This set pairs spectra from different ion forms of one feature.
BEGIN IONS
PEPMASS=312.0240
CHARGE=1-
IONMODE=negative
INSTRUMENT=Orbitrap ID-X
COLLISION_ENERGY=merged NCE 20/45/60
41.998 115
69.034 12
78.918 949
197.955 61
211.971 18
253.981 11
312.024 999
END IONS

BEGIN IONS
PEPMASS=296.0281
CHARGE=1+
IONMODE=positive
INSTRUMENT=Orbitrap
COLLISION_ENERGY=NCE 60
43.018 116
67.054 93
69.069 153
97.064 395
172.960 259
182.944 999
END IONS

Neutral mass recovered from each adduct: 313.0313 from 312.0240 as [M-H]-; 313.0314 from 296.0281 as [M+H-H2O]+.
FORMULA	C13H16BrNO3
FRAGMENTS	from the [M-H]- precursor, 197.955 C7H5BrNO-; 78.918 Br-; 41.998 CNO-
SMILES	O=C(NCC1(O)CCOCC1)c1cccc(Br)c1
